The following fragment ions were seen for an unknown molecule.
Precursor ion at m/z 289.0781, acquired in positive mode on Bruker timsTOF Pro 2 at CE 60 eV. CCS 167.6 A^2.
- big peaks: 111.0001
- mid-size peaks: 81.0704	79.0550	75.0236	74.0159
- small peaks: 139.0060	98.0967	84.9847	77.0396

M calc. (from [M+H]+): 289.0781 - 1.0073 = 288.0708 Da
formula_candidates=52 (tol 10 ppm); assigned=C12H17ClN2O2S; error=+3.1 ppm; rdbe=5
Main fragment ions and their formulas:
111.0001 C6H4Cl+, loss of C6H14N2O2S
81.0704 C6H9+, loss of C6H9ClN2O2S
79.0550 C6H7+, loss of C6H11ClN2O2S
77.0396 C6H5+, loss of C6H13ClN2O2S; phenyl
75.0236 C6H3+, loss of C6H15ClN2O2S
74.0159 C6H2+, loss of C6H16ClN2O2S
Pieces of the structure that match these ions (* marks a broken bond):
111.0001 *c1ccc(Cl)cc1
81.0704 *C1CCCCC1*
77.0396 *c1ccc(*)cc1
75.0236 *c1ccc(*)cc1
Note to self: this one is NC1CCCCC1NS(=O)(=O)c1ccc(Cl)cc1, C12H17ClN2O2S.
No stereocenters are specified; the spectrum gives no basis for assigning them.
